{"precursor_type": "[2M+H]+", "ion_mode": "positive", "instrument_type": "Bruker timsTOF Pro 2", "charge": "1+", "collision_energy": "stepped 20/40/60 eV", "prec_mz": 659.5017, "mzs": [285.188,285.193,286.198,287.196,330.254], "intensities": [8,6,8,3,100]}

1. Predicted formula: C20H31N3O
2. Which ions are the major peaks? 330.254 C20H32N3O+
3. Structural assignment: Cc1ccc(CC(=O)N2CCC3(CCC(N(C)C)CC3)CC2)cn1
